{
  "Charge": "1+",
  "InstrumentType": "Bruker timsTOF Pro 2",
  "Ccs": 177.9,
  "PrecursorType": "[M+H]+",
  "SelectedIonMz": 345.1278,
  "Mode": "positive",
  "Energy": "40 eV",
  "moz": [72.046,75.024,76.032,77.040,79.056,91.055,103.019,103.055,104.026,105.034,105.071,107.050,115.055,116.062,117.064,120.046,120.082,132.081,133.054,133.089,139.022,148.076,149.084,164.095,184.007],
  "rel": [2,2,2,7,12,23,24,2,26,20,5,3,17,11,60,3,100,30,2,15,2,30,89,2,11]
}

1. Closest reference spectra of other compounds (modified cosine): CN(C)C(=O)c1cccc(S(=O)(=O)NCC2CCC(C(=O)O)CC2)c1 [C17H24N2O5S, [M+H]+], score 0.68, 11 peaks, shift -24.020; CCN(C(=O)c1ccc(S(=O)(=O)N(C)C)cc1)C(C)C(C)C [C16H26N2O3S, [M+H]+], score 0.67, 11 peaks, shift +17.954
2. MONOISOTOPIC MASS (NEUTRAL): 344.1195
3. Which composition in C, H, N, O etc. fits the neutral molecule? C18H20N2O3S
4. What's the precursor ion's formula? C18H21N2O3S+
5. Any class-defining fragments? 105.034 = benzoyl; 91.055 = benzyl/tropylium
6. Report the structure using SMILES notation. CN(C)C(=O)c1ccc(S(=O)(=O)NCC2Cc3ccccc32)cc1
